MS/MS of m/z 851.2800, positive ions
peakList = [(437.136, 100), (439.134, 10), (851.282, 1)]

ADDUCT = [2M+Na]+
FORMULA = C21H23ClN4O3
RDBE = 12
INSTRUMENT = Bruker timsTOF Pro 2
COLLISION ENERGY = 20/40/60 eV combined
CCS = 274.8
